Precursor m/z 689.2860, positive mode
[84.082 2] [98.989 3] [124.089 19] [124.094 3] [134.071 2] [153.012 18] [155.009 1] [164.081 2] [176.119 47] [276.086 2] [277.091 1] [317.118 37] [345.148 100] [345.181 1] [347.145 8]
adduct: [2M+H]+
formula: C18H21ClN4O
smiles: Cc1ccc(C(=O)NC2(c3nnc4n3CCCC4)CCC2)c(Cl)c1
instrument: Bruker timsTOF Pro 2
collision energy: 60 eV
ccs: 251.5
